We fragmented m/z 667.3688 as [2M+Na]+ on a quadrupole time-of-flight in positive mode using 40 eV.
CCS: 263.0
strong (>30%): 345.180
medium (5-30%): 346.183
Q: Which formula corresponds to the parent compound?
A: C17H26N2O4
Q: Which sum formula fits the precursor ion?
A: C34H52N4NaO8+
Q: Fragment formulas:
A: 345.180 C17H26N2NaO4+
